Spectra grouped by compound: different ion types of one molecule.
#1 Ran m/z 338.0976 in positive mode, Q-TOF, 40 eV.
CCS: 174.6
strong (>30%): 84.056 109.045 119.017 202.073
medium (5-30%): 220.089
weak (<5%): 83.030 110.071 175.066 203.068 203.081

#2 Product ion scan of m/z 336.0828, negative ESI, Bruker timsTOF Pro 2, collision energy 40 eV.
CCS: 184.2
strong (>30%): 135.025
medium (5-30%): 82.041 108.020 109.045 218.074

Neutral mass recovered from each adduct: 337.0903 from 338.0976 as [M+H]+, 337.0901 from 336.0828 as [M-H]-.
1. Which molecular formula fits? C15H16FN3O3S
2. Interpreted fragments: from the [M-H]- precursor, 218.074 C11H9FN3O-, 135.025 C8H4FO-, 108.020 C4H2N3O-, 82.041 C3H4N3-
3. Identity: N-[1-(1,1-dioxo-1lambda6-thiolan-3-yl)-1H-pyrazol-5-yl]-2-(3-fluorophenyl)acetamide
4. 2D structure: O=C(Cc1cccc(F)c1)Nc1ccnn1C1CCS(=O)(=O)C1
